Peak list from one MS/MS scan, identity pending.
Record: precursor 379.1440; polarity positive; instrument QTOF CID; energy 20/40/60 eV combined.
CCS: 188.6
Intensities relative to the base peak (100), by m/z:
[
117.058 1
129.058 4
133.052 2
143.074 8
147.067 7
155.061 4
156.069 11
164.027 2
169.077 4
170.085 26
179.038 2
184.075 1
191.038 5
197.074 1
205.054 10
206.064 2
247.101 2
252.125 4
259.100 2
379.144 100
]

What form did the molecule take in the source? [M+H]+. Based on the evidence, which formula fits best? C20H19ClN6. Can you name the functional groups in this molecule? aniline nitrogen, nitrile, benzene ring, pyrazole, pyrimidine, aryl chloride. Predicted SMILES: c1ccc(Cl)c(-n2ncc3c2CC(C)(C)CN(c2ccnc(C#N)n2)C3)c1.
